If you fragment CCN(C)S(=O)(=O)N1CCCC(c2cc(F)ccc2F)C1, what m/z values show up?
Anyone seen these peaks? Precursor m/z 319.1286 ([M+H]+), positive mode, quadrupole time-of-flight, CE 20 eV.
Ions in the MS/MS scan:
strong (>30%): 196.0937 [C11H12F2N+] 319.1291 [C14H21F2N2O2S+]
medium (5-30%): 122.0274 [C3H8NO2S+] 127.0357 [C7H5F2+] 151.0538 [C4H11N2O2S+] 167.0671 [C10H9F2+] 255.1663
weak (<5%): 198.1077 [C11H14F2N+]
Collision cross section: 168.6
